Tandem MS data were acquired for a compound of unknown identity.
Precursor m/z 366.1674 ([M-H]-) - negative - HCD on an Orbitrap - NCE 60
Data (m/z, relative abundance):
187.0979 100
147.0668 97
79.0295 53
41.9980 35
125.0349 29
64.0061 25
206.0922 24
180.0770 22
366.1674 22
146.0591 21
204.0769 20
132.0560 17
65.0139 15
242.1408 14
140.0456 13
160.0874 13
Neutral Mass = 367.1757
Formula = C18H21N7O2
Groups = aniline nitrogen, pyrrolidine, pyrazole, pyrimidine
Smiles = c1c(N2CC3CN(c4nccn5nc(C)cc45)CC3C2)[nH]c(=O)n(C)c1=O
